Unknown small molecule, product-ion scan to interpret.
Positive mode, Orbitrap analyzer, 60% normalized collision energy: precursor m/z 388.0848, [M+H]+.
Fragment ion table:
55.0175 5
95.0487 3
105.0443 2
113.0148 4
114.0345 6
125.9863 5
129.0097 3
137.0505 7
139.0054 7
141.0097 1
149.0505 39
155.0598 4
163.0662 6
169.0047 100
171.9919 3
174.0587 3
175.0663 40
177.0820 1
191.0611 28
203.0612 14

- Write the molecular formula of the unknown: C19H15ClFN3O3
- Structure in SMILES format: COc1ccc(Cl)cc1C(=O)N1CCc2nc3ccc(F)cn3c(=O)c2C1
